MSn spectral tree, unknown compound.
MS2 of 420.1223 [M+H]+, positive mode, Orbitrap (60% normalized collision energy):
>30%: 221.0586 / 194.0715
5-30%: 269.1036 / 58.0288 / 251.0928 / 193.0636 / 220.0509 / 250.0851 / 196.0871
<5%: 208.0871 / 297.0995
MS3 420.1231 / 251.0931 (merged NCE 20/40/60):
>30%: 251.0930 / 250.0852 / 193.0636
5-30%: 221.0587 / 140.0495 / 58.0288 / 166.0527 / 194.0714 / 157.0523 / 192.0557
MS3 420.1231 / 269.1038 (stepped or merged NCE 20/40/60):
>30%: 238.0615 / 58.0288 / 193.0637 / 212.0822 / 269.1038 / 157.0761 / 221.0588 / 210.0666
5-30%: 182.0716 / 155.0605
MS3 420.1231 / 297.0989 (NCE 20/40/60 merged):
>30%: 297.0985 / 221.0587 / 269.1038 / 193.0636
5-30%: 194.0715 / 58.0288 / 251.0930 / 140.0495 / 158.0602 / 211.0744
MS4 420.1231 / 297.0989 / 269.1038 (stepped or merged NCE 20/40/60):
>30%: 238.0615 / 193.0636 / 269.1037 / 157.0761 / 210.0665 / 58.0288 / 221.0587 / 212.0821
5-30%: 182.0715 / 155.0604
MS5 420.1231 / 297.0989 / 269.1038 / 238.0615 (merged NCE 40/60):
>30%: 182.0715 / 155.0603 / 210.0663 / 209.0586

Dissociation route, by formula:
C22H19ClN5O2+, minus C8H8ClNO gives C14H11N4O+
1. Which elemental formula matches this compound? C22H18ClN5O2
2. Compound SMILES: CNC(=O)c1ccc(-c2cnc3cnc(C(=O)N(C)c4ccc(Cl)cc4)cn23)cc1
